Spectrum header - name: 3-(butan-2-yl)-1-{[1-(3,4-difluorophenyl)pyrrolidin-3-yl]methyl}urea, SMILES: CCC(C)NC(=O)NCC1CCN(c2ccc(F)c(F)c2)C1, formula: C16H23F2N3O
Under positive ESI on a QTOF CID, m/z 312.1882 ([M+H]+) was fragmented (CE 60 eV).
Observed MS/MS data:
masses = [113.021,114.028,127.036,140.031,141.030,142.047,154.047,168.063,179.054,180.063,181.070,194.078]
heights = [0.50,0.17,0.17,1.00,0.19,0.62,0.25,0.22,0.16,0.21,0.17,0.43]
